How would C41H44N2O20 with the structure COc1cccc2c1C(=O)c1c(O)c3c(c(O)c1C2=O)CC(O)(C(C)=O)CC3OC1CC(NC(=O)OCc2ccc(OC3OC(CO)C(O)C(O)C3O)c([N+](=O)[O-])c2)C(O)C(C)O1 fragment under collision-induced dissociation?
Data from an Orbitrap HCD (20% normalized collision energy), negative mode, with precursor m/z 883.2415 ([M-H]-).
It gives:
Product m/z,Rel. Int.
168.0296,19
361.0702,34
379.0808,100
526.1699,16
541.1335,5
